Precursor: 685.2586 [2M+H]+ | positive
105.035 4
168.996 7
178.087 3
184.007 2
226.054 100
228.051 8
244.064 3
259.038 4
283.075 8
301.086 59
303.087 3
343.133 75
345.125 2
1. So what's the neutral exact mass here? 342.1249
2. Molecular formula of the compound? C15H22N2O5S
3. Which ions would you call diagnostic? 105.035 = benzoyl
4. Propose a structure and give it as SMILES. CC(C)NS(=O)(=O)c1cccc(C(=O)NCC(=O)OC(C)C)c1
5. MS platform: Bruker timsTOF Pro 2
6. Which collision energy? 20/40/60 eV combined
7. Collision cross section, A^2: 262.4
